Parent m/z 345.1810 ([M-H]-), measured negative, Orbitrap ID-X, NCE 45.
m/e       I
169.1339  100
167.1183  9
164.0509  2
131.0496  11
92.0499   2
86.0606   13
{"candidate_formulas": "C17H28F2N2OS (-2.2 ppm), C18H29F2O2P (+2.8 ppm), C19H26N2O4 (-2.8 ppm); 20 CHNOPSFCl formulas within 5 ppm", "formula": "C19H26N2O4", "groups": "carboxylic acid; amide; benzene ring; piperidine", "smiles": "CC(C)C(=O)NC1CCCN(C(=O)CCc2ccccc2C(=O)O)C1"}
